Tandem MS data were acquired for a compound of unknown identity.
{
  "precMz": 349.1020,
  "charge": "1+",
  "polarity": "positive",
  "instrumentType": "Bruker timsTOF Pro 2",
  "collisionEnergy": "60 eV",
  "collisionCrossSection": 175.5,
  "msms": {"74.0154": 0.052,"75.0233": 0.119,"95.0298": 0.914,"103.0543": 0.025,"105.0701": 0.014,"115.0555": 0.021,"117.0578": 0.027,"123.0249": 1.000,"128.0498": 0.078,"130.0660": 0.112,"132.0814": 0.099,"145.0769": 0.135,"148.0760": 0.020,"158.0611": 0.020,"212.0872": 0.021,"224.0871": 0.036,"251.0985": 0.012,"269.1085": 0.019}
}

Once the [M+H]+ adduct is accounted for, M = 349.1020 - 1.0073 = 348.0947 Da.
Taking C17H17FN2O3S from the 108 candidates at 10 ppm (+1.0 ppm error, RDBE 10).
Explained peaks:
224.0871 C15H11FN+, loss of C2H7NO3S
128.0498 C9H6N+, loss of C8H12FNO3S
123.0249 C7H4FO+, loss of C10H14N2O2S
95.0298 C6H4F+, loss of C11H14N2O3S
75.0233 C6H3+, loss of C11H15FN2O3S
74.0154 C6H2+, loss of C11H16FN2O3S
Suggested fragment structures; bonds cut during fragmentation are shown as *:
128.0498 *c1cccc2c1CCN(*)C2
123.0249 *C(=O)c1ccc(F)cc1
95.0298 *c1ccc(F)cc1
75.0233 *c1ccc(*)cc1
The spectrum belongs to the C17H17FN2O3S compound CS(=O)(=O)N1CCc2c(cccc2NC(=O)c2ccc(F)cc2)C1.
